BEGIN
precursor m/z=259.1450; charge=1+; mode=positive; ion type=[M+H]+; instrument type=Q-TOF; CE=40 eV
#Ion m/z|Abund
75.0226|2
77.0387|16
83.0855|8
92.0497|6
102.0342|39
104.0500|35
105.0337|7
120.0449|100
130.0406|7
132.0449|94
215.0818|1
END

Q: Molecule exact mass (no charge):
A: 258.1368
Q: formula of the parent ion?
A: C15H19N2O2+
Q: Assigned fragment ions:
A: 132.0449 C8H6NO+; 120.0449 C7H6NO+; 105.0337 C7H5O+; 104.0500 C7H6N+; 102.0342 C7H4N+; 92.0497 C6H6N+; 83.0855 C6H11+; 77.0387 C6H5+
Q: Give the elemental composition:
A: C15H18N2O2
Q: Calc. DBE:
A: 8
Q: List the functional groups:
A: amide; nitrile; benzene ring
Q: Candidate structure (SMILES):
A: N#Cc1ccccc1OCC(=O)NC1CCCCC1
